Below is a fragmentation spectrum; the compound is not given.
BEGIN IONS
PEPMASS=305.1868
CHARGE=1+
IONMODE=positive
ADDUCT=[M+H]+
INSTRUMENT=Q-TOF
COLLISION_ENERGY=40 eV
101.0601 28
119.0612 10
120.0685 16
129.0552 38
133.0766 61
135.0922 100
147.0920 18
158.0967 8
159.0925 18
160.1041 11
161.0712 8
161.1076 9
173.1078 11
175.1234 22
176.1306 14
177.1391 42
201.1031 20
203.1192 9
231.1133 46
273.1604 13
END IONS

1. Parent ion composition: C17H25N2O3+
2. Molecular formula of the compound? C17H24N2O3
3. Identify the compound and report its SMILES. COC(=O)CC(C)C(=O)N1c2ccccc2N(C)CCC1C
